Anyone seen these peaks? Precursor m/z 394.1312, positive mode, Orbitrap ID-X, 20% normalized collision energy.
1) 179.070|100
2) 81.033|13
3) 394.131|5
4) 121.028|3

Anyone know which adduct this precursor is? [M+H]+. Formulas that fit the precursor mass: C19H23NO6S (-1.7 ppm), C9H19ClF3N9O3 (-3.1 ppm), C10H23ClF2N7O3P (-4.4 ppm); 68 CHNOPSFCl formulas within 5 ppm. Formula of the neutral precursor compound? C19H23NO6S. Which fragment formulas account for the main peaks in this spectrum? 179.070 C10H11O3+, 121.028 C7H5O2+, 81.033 C5H5O+. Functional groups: amide, sulfone, methoxy, benzene ring, pyrrolidine, furan. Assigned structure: COCCOc1ccc(C(=O)N2CCC(S(=O)(=O)Cc3ccco3)C2)cc1.
